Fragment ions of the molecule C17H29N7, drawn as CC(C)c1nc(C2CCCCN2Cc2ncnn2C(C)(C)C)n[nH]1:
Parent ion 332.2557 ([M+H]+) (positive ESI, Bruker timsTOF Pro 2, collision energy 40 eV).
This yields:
96.081 6
112.088 2
126.103 2
164.119 25
165.114 37
176.119 7
178.135 20
190.135 4
207.161 100
221.177 3
